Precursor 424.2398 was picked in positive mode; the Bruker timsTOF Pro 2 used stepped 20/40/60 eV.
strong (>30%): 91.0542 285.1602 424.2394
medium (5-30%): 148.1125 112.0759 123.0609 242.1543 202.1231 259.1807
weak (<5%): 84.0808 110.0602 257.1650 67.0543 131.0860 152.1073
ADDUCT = [M+H]+
FORMULA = C25H30FN3O2
SMILES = Cc1cccc(F)c1CNC(=O)N1CCC(C(=O)N(Cc2ccccc2)C2CC2)CC1
